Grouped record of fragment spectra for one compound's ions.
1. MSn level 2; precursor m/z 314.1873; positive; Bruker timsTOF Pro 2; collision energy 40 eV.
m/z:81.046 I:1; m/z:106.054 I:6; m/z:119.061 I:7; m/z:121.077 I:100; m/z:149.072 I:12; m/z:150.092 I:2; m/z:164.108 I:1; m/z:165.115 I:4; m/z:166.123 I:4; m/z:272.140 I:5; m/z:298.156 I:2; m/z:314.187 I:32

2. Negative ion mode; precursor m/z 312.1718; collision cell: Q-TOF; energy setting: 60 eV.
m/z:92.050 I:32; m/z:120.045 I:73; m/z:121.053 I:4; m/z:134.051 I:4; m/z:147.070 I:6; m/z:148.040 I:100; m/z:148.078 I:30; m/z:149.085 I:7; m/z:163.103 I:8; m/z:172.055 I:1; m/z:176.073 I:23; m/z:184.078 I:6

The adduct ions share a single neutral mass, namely 313.1800 from 314.1873 as [M+H]+; 313.1791 from 312.1718 as [M-H]-.
What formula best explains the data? C18H23N3O2. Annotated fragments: from the [M-H]- precursor, 176.073 C10H10NO2-; 148.078 C9H10NO-; 148.040 C8H6NO2-; 120.045 C7H6NO-; 92.050 C6H6N-. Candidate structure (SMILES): Cc1cc(O)c(C(C)C)cc1NC(=O)C1CCn2ccnc2C1.
